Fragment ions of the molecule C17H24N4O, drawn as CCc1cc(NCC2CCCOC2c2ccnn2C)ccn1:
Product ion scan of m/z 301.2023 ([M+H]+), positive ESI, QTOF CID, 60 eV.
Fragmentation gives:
135.0923 100 C8H11N2+
120.0687 97 C7H8N2+
107.0731 11 C7H9N+
80.0494 9 C5H6N+
93.0575 7 C6H7N+
108.0684 7 C6H8N2+
119.0606 7 C7H7N2+
122.0844 6 C7H10N2+
106.0653 6 C7H8N+
95.0608 5 C5H7N2+
123.0923 5 C7H11N2+
163.1232 4 C10H15N2+
